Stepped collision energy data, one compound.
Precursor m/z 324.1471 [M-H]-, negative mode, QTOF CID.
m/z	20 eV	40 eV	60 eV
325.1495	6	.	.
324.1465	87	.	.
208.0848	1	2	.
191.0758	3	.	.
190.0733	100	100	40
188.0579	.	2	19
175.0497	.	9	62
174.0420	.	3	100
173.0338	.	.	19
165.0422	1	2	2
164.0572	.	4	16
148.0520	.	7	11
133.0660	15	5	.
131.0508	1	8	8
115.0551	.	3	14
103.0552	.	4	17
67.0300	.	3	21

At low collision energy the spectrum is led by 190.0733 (C8H8N5O-); at high energy, 174.0420 (C7H4N5O-) takes over.
- Major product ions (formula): 190.0733 C8H8N5O-, 188.0579 C8H6N5O-, 174.0420 C7H4N5O-, 164.0572 C6H6N5O-, 133.0660 C9H9O-, 115.0551 C9H7-, 103.0552 C8H7-
- Formula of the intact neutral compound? C17H19N5O2
- Title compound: 6-[(3S)-3-benzylmorpholin-4-yl]-1-methyl-1H,4H,5H-pyrazolo[3,4-d]pyrimidin-4-one
- What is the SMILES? Cn1ncc2c(=O)[nH]c(N3CCOCC3Cc3ccccc3)nc21
